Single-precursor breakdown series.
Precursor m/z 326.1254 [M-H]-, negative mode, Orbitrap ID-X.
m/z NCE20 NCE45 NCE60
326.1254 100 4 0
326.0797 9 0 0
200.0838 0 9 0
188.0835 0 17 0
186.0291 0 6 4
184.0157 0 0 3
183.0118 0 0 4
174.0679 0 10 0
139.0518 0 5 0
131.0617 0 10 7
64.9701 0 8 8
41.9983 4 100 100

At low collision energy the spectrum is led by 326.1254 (C16H16N5O3-); at high energy, 41.9983 (CNO-) takes over.
{"fragments": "188.0835 C10H10N3O-; 174.0679 C9H8N3O-; 131.0617 C8H7N2-; 41.9983 CNO-", "formula": "C16H17N5O3", "smiles": "CN1C(=O)NC2(CCN(C(=O)c3ccc4c(c3)ncn4C)C2)C1=O"}
